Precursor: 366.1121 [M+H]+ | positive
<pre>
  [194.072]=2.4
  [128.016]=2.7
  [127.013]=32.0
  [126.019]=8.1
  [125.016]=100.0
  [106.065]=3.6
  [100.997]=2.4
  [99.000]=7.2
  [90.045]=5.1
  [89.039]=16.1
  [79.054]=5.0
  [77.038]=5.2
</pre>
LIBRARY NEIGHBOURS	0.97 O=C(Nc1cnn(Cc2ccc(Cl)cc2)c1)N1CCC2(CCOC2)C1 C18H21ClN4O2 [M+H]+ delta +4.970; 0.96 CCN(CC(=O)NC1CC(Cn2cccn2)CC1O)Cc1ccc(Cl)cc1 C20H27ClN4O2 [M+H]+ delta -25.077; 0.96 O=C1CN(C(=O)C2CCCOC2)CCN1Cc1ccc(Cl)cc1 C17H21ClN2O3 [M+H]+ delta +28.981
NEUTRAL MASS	365.1043
FORMULA	C19H16ClN5O
FRAGMENTS	125.016 C7H6Cl+; 89.039 C7H5+; 77.038 C6H5+
SMILES	OCc1cccc(Nc2ncnc3c2cnn3Cc2cccc(Cl)c2)c1
NAME	[3-({1-[(3-chlorophenyl)methyl]-1H-pyrazolo[3,4-d]pyrimidin-4-yl}amino)phenyl]methanol
INSTRUMENT	Bruker timsTOF Pro 2
COLLISION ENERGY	60 eV
CCS	194.7
